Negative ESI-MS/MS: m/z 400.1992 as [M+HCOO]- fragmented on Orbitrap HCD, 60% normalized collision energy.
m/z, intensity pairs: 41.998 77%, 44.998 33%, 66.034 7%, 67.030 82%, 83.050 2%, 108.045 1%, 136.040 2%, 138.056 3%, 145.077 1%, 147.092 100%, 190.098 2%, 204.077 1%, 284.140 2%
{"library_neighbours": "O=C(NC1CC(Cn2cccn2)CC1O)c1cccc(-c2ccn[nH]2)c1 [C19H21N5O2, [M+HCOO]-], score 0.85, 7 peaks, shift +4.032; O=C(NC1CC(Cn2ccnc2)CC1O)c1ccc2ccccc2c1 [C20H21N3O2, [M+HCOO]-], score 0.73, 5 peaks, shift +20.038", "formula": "C19H25N5O2", "precursor_ion": "C20H26N5O4-", "fragments": "147.092 C9H11N2-, 67.030 C3H3N2-, 41.998 CNO-", "smiles": "Cc1nc(C2CC2)nc(C)c1C(=O)NC1CC(Cn2cccn2)CC1O"}
